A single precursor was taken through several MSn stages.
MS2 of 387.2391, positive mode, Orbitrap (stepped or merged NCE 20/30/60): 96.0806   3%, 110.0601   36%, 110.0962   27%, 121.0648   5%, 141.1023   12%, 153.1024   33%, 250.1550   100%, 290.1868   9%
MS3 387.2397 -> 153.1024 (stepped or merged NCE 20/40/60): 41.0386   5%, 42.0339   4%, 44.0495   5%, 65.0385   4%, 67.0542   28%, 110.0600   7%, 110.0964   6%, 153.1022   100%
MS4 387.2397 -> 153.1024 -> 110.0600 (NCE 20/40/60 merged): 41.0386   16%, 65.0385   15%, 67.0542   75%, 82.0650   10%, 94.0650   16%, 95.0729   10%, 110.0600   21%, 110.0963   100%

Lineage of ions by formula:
C21H31N4O3+ -(C13H18N2O2)-> C8H13N2O+ -(C2H5N)-> C6H8NO+
ADDUCT: [M+H]+
FORMULA: C21H30N4O3
SMILES: n1c(CN2CCC(CNC(=O)NCc3cccc(CO)c3)CC2)oc(C)c1C
